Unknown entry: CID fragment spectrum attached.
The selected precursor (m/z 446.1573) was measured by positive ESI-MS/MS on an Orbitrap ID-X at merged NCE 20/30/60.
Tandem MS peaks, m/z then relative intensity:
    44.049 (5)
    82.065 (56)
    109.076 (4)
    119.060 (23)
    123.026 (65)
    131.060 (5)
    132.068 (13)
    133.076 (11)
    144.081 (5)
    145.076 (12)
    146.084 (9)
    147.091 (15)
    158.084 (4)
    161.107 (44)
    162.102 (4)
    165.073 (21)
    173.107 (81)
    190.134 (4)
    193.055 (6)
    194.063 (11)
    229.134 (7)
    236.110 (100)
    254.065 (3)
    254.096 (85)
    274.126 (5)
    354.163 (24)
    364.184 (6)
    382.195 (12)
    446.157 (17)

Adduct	[M+H]+
Formula	C22H27N3O3S2
Rdbe	11
Smiles	CC(C)Sc1ccc(CC(=O)NCCN2c3ccccc3N(C3CC3)S2(=O)=O)cc1
